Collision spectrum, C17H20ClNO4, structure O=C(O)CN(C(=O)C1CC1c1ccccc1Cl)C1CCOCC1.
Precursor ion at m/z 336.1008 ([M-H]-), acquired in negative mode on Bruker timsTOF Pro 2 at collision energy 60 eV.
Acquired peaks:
115.055 999
141.033 580
154.088 300
158.083 346
163.032 213
193.050 28
Ion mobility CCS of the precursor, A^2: 183.4
